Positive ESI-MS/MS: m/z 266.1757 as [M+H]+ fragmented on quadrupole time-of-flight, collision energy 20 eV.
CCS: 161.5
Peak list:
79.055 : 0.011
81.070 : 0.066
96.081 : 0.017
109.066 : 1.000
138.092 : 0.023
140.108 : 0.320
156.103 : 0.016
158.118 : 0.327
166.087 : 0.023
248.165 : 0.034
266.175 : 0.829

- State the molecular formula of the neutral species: C15H23NO3
- What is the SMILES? O=C(O)CCC1CCCN(C(=O)C2C3CCCC32)C1
